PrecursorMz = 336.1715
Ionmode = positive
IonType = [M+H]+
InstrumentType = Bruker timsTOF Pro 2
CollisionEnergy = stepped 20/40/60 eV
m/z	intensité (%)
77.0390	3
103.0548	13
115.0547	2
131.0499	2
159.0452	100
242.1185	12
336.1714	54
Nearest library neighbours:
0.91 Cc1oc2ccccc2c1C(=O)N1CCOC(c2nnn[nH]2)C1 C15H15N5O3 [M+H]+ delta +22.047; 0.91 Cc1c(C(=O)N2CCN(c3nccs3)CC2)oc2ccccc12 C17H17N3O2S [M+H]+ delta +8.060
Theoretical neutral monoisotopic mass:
335.1634
Predicted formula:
C20H21N3O2
Any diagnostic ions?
77.0390 = phenyl
What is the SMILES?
Cc1c(C(=O)N2CCC(Nc3cccnc3)CC2)oc2ccccc12
